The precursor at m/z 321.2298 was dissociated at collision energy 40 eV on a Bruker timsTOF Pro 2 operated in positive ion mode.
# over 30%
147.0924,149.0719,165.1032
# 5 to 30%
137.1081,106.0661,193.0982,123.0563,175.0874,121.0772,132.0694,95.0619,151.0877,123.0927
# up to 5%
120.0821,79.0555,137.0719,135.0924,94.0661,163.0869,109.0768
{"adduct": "[M+H]+", "formula": "C17H28N4O2", "smiles": "CCN1CCN(C(=O)c2cn(C)nc2C2CCOCC2)C(C)C1", "name": "4-ethyl-2-methyl-1-[1-methyl-3-(oxan-4-yl)-1H-pyrazole-4-carbonyl]piperazine"}
